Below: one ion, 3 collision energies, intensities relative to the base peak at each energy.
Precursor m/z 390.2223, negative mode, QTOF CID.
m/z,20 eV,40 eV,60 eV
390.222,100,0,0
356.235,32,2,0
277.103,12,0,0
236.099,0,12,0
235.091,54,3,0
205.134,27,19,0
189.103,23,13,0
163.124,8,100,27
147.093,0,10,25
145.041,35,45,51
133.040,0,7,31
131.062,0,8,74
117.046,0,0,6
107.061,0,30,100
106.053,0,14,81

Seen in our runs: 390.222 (C21H32N3O2S-) tops the low-energy scan, 107.061 (C6H7N2-) tops the high-energy scan.
Q: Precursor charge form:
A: [M-H]-
Q: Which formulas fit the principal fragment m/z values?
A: 277.103 C14H17N2O2S-, 236.099 C12H16N2OS-, 235.091 C12H15N2OS-, 205.134 C12H17N2O-, 189.103 C11H13N2O-, 163.124 C10H15N2-, 147.093 C9H11N2-, 145.041 C8H5N2O-
Q: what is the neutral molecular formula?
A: C21H33N3O2S
Q: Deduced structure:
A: CN(C(=O)CSCC(=O)Nc1ccccc1NC(C)(C)C)C1CCCCC1
